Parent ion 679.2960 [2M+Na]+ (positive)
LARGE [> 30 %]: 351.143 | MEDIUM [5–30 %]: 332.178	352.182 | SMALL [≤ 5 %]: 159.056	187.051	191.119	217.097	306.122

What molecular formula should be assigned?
C17H20N4O3
Translate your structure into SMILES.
NC(=O)C1(NC(=O)Cn2ncc3ccccc3c2=O)CCCCC1
MS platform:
Bruker timsTOF Pro 2
CE:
60 eV
Collision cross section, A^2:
249.2
